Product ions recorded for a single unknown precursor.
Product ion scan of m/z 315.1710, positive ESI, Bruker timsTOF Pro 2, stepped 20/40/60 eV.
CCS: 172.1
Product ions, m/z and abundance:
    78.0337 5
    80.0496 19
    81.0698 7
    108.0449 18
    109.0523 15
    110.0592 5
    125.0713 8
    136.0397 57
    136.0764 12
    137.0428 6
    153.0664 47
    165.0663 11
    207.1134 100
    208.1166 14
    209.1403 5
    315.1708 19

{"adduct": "[M+H]+", "neutral_mass": "314.1630", "precursor_ion": "C18H23N2O3+", "fragments": "207.1134 C11H15N2O2+; 153.0664 C7H9N2O2+; 136.0397 C7H6NO2+", "formula": "C18H22N2O3", "rdbe": "9", "groups": "amide, benzene ring, pyridine", "smiles": "CCC(CNC(=O)c1ccn(C)c(=O)c1)Oc1cccc(C)c1", "name": "1-methyl-N-[2-(3-methylphenoxy)butyl]-2-oxo-1,2-dihydropyridine-4-carboxamide"}
